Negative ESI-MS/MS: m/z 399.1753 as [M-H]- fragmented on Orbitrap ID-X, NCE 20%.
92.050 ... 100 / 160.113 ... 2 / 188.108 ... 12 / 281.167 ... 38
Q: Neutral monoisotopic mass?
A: 400.1821
Q: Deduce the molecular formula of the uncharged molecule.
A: C22H28N2O3S
Q: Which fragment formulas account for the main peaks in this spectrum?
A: 281.167 C18H21N2O-, 188.108 C12H14NO-, 92.050 C6H6N-
Q: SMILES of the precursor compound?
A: C1CS(=O)(=O)CC1N(Cc1ccc(C(C)(C)C)cc1)C(=O)Nc1ccccc1
